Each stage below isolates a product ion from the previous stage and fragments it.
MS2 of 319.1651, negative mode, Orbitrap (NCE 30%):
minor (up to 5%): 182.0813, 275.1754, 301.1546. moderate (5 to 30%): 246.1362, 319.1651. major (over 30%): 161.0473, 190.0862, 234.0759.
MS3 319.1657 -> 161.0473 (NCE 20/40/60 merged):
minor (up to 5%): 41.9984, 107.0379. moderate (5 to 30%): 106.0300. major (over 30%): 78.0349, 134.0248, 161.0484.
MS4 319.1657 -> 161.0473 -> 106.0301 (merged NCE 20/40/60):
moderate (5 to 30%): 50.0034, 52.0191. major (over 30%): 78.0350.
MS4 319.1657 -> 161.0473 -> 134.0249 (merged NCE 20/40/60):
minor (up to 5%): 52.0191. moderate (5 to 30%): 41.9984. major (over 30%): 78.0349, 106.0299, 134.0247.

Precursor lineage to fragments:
C17H23N2O4- -(C8H16NO2)-> C9H7NO2- -(C3H3O)-> C6H4NO-
C17H23N2O4- -(C8H16NO2)-> C9H7NO2- -(C2H3)-> C7H4NO2-
Which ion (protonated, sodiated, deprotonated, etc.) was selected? [M-H]-
Which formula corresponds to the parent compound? C17H24N2O4
Annotated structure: CCOc1ccc(NC(=O)CC(C(=O)O)N2CCCCC2)cc1
